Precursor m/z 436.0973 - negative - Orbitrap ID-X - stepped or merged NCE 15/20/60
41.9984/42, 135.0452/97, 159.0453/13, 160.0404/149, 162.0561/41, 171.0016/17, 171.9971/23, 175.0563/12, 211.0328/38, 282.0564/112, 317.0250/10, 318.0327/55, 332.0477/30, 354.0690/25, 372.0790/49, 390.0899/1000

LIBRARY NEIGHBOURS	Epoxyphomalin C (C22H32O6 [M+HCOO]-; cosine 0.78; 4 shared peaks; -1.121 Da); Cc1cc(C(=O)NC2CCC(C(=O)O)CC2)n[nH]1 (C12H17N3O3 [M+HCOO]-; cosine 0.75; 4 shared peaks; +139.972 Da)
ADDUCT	[M+HCOO]-
FORMULA	C20H19ClFNO4
NEUTRAL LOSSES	CH2O2 (formic acid from the adduct) to 390.0899
SMILES	CC(=O)c1ccc2c(c1)C(NC(=O)c1ccc(F)c(Cl)c1)C(O)C(C)(C)O2
NAME	Tonabersat
